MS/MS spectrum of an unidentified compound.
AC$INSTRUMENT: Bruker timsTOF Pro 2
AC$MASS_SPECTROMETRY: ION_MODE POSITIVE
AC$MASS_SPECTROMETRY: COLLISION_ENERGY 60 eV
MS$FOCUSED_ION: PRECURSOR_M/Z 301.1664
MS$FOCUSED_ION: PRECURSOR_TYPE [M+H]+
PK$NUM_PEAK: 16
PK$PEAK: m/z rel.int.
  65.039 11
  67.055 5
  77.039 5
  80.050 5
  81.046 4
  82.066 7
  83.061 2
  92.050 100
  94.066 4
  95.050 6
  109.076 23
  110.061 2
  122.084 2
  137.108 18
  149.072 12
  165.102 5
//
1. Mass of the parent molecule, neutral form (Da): 300.1586
2. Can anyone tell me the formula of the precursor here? C16H21N4O2+
3. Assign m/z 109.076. C6H9N2+
4. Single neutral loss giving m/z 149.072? C8H12N2O
5. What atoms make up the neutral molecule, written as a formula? C16H20N4O2
6. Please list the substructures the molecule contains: amide; pyridine
7. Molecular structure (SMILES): c1(CNC(=O)c2cccc(C)n2)c(CC)c(CC)n[nH]c1=O
8. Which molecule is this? N-[(5,6-diethyl-3-oxo-2,3-dihydropyridazin-4-yl)methyl]-6-methylpyridine-2-carboxamide
